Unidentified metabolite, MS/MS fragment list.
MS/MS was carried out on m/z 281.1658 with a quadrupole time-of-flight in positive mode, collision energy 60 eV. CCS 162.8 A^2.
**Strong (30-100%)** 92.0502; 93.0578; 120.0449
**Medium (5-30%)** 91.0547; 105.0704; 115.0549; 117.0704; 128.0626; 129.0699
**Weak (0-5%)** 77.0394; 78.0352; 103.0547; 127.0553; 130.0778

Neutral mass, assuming [M+H]+: 281.1658 - 1.0073 = 280.1585 Da.
Q: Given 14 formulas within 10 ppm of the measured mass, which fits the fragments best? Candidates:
C15H21FN2O2 -0.7 ppm, 95%
C18H20N2O +3.4 ppm, 94%
C8H18F2N8O +4.9 ppm, 53%
C15H24N2OS -8.6 ppm, 94%
C11H17FN8 +8.9 ppm, 80%
Tie-break: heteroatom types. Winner C18H20N2O (+3.4 ppm, RDBE 10); runner-up C15H21FN2O2 needs more element kinds.
Annotated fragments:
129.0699 C10H9+, loss of C8H12N2O
128.0626 C10H8+, loss of C8H13N2O
120.0449 C7H6NO+, loss of C11H15N
117.0704 C9H9+, loss of C9H12N2O
115.0549 C9H7+, loss of C9H14N2O
105.0704 C8H9+, loss of C10H12N2O
93.0578 C6H7N+, loss of C12H14NO
92.0502 C6H6N+, loss of C12H15NO
91.0547 C7H7+, loss of C11H14N2O; benzyl/tropylium
Substructures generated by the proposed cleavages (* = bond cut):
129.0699 *CC1Cc2ccccc2C1
120.0449 *C(=O)Cc1cccnc1
117.0704 *C1Cc2ccccc2C1
115.0549 *C1Cc2ccccc2C1
Everything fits N-[2-(2,3-dihydro-1H-inden-2-yl)ethyl]-2-(pyridin-3-yl)acetamide, C18H20N2O, SMILES O=C(Cc1cccnc1)NCCC1Cc2ccccc2C1.
